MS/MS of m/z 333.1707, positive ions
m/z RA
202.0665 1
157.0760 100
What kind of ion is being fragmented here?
[M+H]+
Candidate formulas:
C14H27F3O3S (+0.4 ppm), C20H20N4O (-0.9 ppm), C12H22ClFN8 (-1.7 ppm), C8H23F2N8O2P (-4.6 ppm); 22 CHNOPSFCl formulas within 5 ppm
Assigned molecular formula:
C20H20N4O
Fragment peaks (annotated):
157.0760 C10H9N2+
m/z 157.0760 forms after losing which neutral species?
C10H12N2O
double_bond_equivalents:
13
Structure, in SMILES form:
O=C1CCCc2cc(NCc3ccn(-c4ccccc4)n3)ccc2N1
Instrument:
Orbitrap ID-X
Collision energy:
NCE 30%
